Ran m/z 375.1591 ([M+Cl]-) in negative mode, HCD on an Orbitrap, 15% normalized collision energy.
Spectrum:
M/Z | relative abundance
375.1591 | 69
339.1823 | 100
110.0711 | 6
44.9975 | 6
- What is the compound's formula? C19H24N4O2
- What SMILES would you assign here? Cc1cc(NC(=O)NC2CC3(CCCC3)Oc3ccccc32)n(C)n1
